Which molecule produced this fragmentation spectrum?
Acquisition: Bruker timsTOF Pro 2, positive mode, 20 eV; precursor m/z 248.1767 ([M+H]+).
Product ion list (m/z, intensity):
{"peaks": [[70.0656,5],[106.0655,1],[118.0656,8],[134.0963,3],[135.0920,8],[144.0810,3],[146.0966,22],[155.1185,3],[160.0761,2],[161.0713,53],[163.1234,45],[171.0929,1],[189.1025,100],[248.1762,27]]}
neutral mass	247.1685
formula	C14H21N3O
rdbe	6
groups	aniline nitrogen, urea, benzene ring, pyrrolidine
smiles	c1ccccc1NC1CCN(C(=O)NCCC)C1
